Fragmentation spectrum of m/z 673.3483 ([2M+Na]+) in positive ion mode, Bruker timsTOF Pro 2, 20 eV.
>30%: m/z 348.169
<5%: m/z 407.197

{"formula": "C19H23N3O2", "precursor_ion": "C38H46N6NaO4+", "fragments": "348.169 C19H23N3NaO2+"}
